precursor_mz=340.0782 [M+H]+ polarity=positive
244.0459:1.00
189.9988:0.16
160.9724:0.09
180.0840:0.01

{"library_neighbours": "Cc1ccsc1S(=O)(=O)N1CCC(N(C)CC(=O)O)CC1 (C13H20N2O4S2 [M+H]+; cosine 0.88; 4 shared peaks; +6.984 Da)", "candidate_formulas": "C14H17N3O3S2 (-0.6 ppm), C11H21ClF3NOS2 (+1.2 ppm), C17H13F4NS (+1.3 ppm), C9H18ClN7OS2 (+1.9 ppm), C8H14ClF4N5O3 (-3.6 ppm); 46 CHNOPSFCl formulas within 5 ppm", "formula": "C14H17N3O3S2", "fragments": "244.0459 C10H14NO2S2+, 189.9988 C6H8NO2S2+, 160.9724 C5H5O2S2+", "rdbe": "8", "smiles": "Cc1ccc(S(=O)(=O)N2CCCC(Oc3ncccn3)C2)s1", "instrument": "Orbitrap ID-X", "collision_energy": "20% (normalized)"}
